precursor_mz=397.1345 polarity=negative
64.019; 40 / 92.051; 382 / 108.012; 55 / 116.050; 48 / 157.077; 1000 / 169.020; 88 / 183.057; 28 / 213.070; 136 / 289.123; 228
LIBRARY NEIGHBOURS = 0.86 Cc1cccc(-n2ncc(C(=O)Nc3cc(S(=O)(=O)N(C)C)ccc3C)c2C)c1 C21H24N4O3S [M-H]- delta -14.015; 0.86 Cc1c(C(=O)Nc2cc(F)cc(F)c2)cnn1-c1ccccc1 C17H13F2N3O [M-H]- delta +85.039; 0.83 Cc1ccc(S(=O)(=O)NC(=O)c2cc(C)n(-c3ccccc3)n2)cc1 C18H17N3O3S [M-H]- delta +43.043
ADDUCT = [M-H]-
NEUTRAL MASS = 398.1413
FORMULA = C20H22N4O3S
SMILES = c1c(NC(=O)c2cnn(-c3ccccc3)c2C)ccc(C)c1S(=O)(=O)N(C)C
INSTRUMENT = Bruker timsTOF Pro 2
COLLISION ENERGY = 40 eV
CCS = 202.2
